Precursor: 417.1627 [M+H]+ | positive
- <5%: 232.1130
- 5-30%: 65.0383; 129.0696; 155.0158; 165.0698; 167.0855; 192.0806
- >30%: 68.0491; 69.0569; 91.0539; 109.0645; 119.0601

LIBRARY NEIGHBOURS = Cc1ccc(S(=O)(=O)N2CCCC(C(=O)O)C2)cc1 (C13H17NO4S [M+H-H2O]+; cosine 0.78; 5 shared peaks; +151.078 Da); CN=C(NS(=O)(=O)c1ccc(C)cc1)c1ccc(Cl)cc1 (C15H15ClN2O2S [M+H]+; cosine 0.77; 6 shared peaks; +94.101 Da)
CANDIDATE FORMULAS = C25H24N2O2S (-1.0 ppm), C27H25ClO2 (+2.7 ppm), C12H23F3N8O3S (-2.8 ppm), C21H27ClF2O4 (-2.8 ppm), C15H25N6O6P (-4.6 ppm); 84 CHNOPSFCl formulas within 5 ppm
FORMULA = C25H24N2O2S
FRAGMENTS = 91.0539 C7H7+; 69.0569 C4H7N+; 68.0491 C4H6N+
GROUPS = nitrile, sulfonamide, benzene ring, pyrrolidine
SMILES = Cc1ccc(S(=O)(=O)N2CCC(C(C#N)(c3ccccc3)c3ccccc3)C2)cc1
INSTRUMENT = Orbitrap ID-X
COLLISION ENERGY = NCE 60%
